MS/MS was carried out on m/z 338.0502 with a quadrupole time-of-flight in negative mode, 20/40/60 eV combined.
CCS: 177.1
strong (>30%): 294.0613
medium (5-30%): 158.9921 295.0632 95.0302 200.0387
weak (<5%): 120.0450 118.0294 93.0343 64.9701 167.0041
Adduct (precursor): [M-H]-. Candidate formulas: C10H12ClF6N3O (+0.5 ppm), C15H14FNO5S (-0.6 ppm), C9H16F3NO7S (-7.3 ppm), C13H11F2N5O2S (-7.9 ppm), C7H10F5N5O5 (-8.1 ppm); 99 CHNOPSFCl formulas within 10 ppm. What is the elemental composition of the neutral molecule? C15H14FNO5S. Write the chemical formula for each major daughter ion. 294.0613 C14H13FNO3S-; 158.9921 C6H4FO2S-; 95.0302 C6H4F-. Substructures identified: carboxylic acid, methoxy, sulfonamide, benzene ring, aryl fluoride. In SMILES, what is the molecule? COc1ccccc1CNS(=O)(=O)c1ccc(F)c(C(=O)O)c1.
